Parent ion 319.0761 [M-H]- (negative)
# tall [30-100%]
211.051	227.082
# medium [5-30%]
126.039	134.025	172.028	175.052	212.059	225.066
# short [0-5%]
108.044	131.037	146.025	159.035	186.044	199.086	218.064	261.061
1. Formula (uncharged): C15H16N2O4S
2. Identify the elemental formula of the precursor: C15H15N2O4S-
3. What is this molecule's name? 2-{3-[2-(propan-2-yl)-1,3-thiazole-4-amido]phenoxy}acetic acid
4. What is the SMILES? CC(C)c1nc(C(=O)Nc2cccc(OCC(=O)O)c2)cs1
5. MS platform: Bruker timsTOF Pro 2
6. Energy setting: 40 eV
7. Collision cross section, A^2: 188.1
